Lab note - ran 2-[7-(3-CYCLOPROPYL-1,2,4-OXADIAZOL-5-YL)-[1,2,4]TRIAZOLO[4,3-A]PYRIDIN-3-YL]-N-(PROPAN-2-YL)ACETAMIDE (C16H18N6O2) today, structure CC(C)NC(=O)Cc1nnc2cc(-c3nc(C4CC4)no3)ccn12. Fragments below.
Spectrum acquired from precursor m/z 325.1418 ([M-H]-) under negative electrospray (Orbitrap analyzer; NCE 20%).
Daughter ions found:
41.9980 39
113.0351 16
157.0512 9
172.0744 5
197.0825 70
240.0884 100
242.1031 6
282.1355 57
325.1406 21
